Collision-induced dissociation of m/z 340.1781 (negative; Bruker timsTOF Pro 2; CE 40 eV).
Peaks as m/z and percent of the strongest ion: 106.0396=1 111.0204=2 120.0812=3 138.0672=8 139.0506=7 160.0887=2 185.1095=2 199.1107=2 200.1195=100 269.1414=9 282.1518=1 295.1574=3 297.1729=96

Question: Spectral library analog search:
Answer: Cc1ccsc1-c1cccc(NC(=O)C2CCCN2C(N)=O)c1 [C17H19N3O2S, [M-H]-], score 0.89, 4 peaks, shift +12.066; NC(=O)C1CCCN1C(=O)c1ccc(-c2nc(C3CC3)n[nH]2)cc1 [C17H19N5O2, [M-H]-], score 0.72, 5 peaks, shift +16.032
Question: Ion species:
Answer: [M-H]-
Question: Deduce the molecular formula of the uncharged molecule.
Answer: C18H23N5O2
Question: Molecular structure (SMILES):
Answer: Cc1cc(NC(=O)C2CCCN2C(N)=O)nn1-c1cc(C)cc(C)c1
